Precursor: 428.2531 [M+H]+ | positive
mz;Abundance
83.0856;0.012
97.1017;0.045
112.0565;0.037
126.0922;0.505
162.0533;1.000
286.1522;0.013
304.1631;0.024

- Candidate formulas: C22H32F3N3O2 (+2.7 ppm), C17H30F5N7 (-5.8 ppm), C28H30FN3 (+8.1 ppm), C21H38N3O2PS (+8.4 ppm), C13H34N9O5P (+8.8 ppm); 71 CHNOPSFCl formulas within 10 ppm
- What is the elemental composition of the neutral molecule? C22H32F3N3O2
- how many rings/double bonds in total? 7
- Please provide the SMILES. Cn1ccc(C(NC(=O)C2CCC(NC(=O)CC3CCCCC3)CC2)C(F)(F)F)c1
- Which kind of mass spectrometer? Bruker timsTOF Pro 2
- Collision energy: 40 eV
- CCS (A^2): 210.2
